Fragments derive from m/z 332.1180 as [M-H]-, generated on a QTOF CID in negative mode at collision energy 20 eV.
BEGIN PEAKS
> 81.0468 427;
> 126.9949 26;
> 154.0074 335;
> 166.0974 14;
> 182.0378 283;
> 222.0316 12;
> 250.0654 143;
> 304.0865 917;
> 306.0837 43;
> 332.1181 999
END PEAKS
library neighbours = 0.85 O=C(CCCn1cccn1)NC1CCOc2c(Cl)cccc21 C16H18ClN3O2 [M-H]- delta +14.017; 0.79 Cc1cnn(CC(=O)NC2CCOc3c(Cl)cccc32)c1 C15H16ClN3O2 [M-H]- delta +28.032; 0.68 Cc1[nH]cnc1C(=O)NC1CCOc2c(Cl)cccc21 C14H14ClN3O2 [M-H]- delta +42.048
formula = C17H20ClN3O2
precursor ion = C17H19ClN3O2-
groups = amide; benzene ring; imidazole; aryl chloride
smiles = Cc1nccn1CCCC(=O)NC1CCOc2c(Cl)cccc21
